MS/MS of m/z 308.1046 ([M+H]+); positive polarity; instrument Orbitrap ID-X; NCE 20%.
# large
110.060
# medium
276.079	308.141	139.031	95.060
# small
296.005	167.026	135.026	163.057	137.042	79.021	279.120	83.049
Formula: C16H18ClNO3
Smiles: COC(CNC(=O)CCc1cccc(Cl)c1)c1ccco1
